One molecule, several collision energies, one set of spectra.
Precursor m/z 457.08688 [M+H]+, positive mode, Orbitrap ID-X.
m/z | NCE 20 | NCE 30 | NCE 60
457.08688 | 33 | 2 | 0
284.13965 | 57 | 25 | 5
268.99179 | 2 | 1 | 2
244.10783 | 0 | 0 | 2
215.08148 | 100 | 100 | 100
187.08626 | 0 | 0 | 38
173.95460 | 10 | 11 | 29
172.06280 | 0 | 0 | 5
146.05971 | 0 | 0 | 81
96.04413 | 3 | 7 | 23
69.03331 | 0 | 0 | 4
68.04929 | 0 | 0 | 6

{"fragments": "284.13965 C16H18N3O2+, 215.08148 C12H11N2O2+, 187.08626 C11H11N2O+, 173.95460 C5H5BrNO+, 146.05971 C9H8NO+, 96.04413 C5H6NO+", "formula": "C21H21BrN4O3", "smiles": "COc1cccc(-c2cc(C(=O)N3CCC(Oc4ncccc4Br)C3)n(C)n2)c1"}
